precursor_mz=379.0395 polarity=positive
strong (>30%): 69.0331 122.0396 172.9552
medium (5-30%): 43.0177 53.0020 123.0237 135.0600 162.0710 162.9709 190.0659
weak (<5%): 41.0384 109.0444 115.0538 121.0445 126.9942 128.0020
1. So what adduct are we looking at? [M+H]+
2. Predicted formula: C18H13Cl2FN2O2
3. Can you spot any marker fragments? 109.0444 = fluorobenzyl
4. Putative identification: 2,3-dichloro-N-{2-[2-(4-fluorophenyl)-1,3-oxazol-4-yl]ethyl}benzamide
5. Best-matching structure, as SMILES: O=C(NCCc1coc(-c2ccc(F)cc2)n1)c1cccc(Cl)c1Cl
6. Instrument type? Orbitrap ID-X
7. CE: 60% (normalized)
